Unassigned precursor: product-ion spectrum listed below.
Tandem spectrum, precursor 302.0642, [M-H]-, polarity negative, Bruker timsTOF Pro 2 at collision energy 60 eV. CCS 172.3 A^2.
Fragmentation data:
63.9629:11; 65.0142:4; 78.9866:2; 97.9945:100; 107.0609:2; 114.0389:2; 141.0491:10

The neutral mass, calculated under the [M-H]- assumption, is 302.0642 + 1.0073 = 303.0715 Da.
Candidates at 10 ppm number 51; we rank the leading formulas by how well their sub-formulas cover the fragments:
C11H17N3O3S2 +1.1 ppm, 100%
C8H15F2N3O5S +4.7 ppm, 100%
C7H16F2N5O2PS -5.2 ppm, 100%
C9H22NO4PS2 -4.3 ppm, 98%
C12H18NO4PS +6.8 ppm, 98%
Tie-break: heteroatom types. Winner C11H17N3O3S2 (+1.1 ppm, RDBE 5); runner-up C8H15F2N3O5S needs more element kinds.
Which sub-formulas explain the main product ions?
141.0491 C6H9N2S-, loss of C5H7NO3S
97.9945 C3H2N2S-, loss of C8H14NO3S
65.0142 C3HN2-, loss of C8H15NO3S2
63.9629 O2S-, loss of C11H16N3OS
Suggested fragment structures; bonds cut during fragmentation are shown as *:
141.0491 *Nc1ncc(CCC)s1
97.9945 *Nc1ncc(*)s1
Result: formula C11H17N3O3S2, SMILES CCCc1cnc(NC(=O)N2CCS(=O)(=O)CC2)s1
